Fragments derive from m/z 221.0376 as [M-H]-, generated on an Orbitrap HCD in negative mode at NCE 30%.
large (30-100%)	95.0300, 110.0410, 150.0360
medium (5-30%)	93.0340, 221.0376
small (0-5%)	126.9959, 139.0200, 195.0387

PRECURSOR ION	C10H6FN2O3-
FORMULA	C10H7FN2O3
GROUPS	carboxylic acid, phenol, benzene ring, pyrazole, aryl fluoride
SMILES	O=C(O)c1nn(-c2ccc(F)cc2)cc1O
